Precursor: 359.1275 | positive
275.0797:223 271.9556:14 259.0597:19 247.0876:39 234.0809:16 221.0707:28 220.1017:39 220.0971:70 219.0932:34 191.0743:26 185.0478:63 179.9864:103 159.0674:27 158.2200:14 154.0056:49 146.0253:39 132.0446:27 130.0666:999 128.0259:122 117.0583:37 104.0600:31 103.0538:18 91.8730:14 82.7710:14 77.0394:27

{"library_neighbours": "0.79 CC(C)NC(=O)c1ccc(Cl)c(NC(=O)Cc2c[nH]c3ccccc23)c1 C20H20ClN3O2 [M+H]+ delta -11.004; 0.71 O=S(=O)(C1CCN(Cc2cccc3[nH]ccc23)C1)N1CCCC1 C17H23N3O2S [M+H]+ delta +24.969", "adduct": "[M+NH4]+", "formula": "C18H16ClN3O2", "smiles": "CNC(=O)c1ccc(Cl)c(NC(=O)Cc2c[nH]c3ccccc23)c1", "instrument": "Bruker timsTOF Pro 2", "collision_energy": "40 eV", "ccs": "264.0"}
